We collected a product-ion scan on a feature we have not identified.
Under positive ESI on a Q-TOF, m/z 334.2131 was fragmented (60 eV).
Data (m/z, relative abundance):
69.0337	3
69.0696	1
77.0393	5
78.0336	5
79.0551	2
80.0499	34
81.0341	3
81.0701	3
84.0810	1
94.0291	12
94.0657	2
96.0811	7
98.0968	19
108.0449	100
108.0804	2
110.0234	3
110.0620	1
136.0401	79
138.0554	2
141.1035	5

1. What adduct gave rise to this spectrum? [M+H]+
2. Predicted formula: C18H27N3O3
3. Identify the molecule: N-{[1-(5-cyclopropyl-1,3-oxazole-4-carbonyl)piperidin-3-yl]methyl}-2,2-dimethylpropanamide
4. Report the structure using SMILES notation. CC(C)(C)C(=O)NCC1CCCN(C(=O)c2ncoc2C2CC2)C1
